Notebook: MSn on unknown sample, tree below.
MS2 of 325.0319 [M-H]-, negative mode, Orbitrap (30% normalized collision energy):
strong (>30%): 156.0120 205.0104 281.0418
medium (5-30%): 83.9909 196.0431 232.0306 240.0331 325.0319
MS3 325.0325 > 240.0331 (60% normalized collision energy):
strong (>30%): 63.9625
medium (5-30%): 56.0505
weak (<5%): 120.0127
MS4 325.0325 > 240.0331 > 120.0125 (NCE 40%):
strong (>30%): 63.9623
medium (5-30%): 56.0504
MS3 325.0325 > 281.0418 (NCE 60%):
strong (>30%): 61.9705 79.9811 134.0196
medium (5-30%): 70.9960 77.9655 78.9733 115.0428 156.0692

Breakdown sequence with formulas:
C13H13N2O4S2- -(C3H3NS)-> C10H10NO4S- -(C7H4O2)-> C3H6NO2S-
C13H13N2O4S2- -(CO2)-> C12H13N2O2S2-
{"formula": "C13H14N2O4S2", "smiles": "CC(C)(NS(=O)(=O)c1cccc(C(=O)O)c1)c1nccs1"}
